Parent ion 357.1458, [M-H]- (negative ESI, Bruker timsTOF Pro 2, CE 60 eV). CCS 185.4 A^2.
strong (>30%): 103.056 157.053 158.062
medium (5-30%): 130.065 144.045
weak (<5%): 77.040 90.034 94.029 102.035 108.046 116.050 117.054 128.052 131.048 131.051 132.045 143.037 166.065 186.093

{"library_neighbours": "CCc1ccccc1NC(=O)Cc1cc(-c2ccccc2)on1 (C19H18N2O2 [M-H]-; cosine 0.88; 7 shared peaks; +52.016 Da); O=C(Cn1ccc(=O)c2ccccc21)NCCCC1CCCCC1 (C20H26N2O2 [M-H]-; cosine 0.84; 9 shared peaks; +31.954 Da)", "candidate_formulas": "C19H22N2O5 (+0.6 ppm), C16H23FN2O6 (-2.6 ppm), C14H23ClN6O3 (+3.0 ppm), C12H20ClFN10 (-4.0 ppm), C11H23FN4O8 (+8.6 ppm); 75 CHNOPSFCl formulas within 10 ppm", "formula": "C19H22N2O5", "fragments": "158.062 C10H8NO-; 157.053 C10H7NO-; 144.045 C9H6NO-; 130.065 C9H8N-; 77.040 C6H5-", "smiles": "O=C(O)CC1CN(C(=O)CCCc2ncc(-c3ccccc3)o2)CCO1"}
